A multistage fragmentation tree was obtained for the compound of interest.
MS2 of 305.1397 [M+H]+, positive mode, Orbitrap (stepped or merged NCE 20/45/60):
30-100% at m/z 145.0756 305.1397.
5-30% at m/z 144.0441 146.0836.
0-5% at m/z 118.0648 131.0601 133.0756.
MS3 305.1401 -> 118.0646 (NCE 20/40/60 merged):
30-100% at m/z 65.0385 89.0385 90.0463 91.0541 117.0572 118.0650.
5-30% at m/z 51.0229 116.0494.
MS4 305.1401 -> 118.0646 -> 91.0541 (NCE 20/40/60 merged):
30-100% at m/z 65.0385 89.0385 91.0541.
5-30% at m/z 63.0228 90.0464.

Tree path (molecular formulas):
C18H17N4O+ -(C10H9N3O)-> C8H8N+ -(CHN)-> C7H7+
Empirical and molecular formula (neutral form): C18H16N4O. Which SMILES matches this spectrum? Cn1cnc2cc(CNC(=O)c3ccc4cc[nH]c4c3)ccc21. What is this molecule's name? N-[(1-METHYL-1H-1,3-BENZODIAZOL-5-YL)METHYL]-1H-INDOLE-6-CARBOXAMIDE.
